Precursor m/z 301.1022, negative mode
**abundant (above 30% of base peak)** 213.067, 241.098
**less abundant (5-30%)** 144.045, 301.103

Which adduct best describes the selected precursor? [M-H]-
Anyone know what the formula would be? C16H18N2O2S
Which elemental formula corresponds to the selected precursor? C16H17N2O2S-
Compound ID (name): 3-(2,2-dimethylthiomorpholine-4-carbonyl)-1,2-dihydroisoquinolin-1-one
Proposed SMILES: CC1(C)CN(C(=O)c2cc3ccccc3c(=O)[nH]2)CCS1
Instrument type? Bruker timsTOF Pro 2
Which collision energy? 20 eV
Collision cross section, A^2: 172.0
